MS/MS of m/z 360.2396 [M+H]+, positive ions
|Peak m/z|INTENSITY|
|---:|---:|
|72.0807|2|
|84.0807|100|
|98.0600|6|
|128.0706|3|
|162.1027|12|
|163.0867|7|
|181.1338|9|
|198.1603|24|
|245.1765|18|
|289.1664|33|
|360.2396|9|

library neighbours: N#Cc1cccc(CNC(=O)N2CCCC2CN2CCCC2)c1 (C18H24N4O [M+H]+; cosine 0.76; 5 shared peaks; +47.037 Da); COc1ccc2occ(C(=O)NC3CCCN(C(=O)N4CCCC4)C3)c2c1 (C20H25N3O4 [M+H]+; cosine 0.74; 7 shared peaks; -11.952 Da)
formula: C19H29N5O2
fragments: 289.1664 C15H21N4O2+; 245.1765 C14H21N4+; 198.1603 C10H20N3O+; 162.1027 C9H12N3+; 84.0807 C5H10N+
diagnostic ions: 84.0807 = tetrahydropyridinium (piperidine type)
smiles: O=C(Cc1n[nH]c2c1CCCC2)NC1CCCN(C(=O)N2CCCC2)C1
instrument: Orbitrap ID-X
collision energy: 30% (normalized)
